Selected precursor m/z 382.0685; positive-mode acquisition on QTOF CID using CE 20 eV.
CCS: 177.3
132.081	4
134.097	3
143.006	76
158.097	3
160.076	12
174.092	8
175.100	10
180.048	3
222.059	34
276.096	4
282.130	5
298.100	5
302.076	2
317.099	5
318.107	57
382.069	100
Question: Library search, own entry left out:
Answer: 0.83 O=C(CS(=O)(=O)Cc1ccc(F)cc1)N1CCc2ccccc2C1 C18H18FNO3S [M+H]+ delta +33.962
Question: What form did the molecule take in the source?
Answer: [M+H]+
Question: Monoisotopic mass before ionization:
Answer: 381.0602
Question: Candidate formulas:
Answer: C18H17ClFNO3S (+2.8 ppm), C10H21ClFN3O5S2 (+4.5 ppm), C13H18Cl2FN5OS (+5.0 ppm), C15H12F5NO5 (-6.1 ppm), C13H15ClF3N5OS (-6.7 ppm); 167 CHNOPSFCl formulas within 10 ppm
Question: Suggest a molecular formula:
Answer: C18H17ClFNO3S
Question: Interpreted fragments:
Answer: 180.048 C9H10NOS+; 143.006 C7H5ClF+
Question: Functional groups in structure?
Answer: amide; sulfone; benzene ring; aryl fluoride; aryl chloride
Question: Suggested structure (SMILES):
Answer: O=C(CS(=O)(=O)Cc1c(F)cccc1Cl)N1CCc2ccccc2C1
